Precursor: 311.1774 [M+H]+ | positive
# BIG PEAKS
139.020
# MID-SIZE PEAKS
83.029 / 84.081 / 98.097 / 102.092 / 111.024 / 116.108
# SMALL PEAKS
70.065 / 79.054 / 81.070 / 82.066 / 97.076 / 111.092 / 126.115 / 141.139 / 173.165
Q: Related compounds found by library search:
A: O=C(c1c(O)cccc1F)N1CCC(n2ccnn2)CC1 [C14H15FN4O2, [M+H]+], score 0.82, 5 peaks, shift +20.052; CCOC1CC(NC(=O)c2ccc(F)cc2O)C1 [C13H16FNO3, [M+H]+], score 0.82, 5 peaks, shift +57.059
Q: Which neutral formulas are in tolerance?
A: C16H23FN2O3 (+2.7 ppm), C14H20F2N6 (-5.2 ppm), C16H23F5 (-6.0 ppm); 26 CHNOPSFCl formulas within 10 ppm
Q: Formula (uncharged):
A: C16H23FN2O3
Q: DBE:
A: 6
Q: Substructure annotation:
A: amide; phenol; methoxy; tertiary amine; benzene ring; piperazine; aryl fluoride
Q: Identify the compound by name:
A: 3-fluoro-2-[4-(2-methoxyethyl)-3,5-dimethylpiperazine-1-carbonyl]phenol
Q: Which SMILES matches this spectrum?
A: COCCN1C(C)CN(C(=O)c2c(O)cccc2F)CC1C
Q: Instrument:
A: Bruker timsTOF Pro 2
Q: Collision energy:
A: 60 eV
Q: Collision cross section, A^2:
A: 171.9
